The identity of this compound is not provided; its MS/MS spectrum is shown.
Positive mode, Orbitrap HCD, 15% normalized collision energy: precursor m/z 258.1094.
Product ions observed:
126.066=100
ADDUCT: [M+H]+
NEUTRAL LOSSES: C5H8O4 (an anhydropentose) to 126.066
FORMULA: C10H15N3O5
SMILES: Cc1cn(C2OC(CO)C(O)C2O)c(=O)nc1N
NAME: 5-Methylcytidine
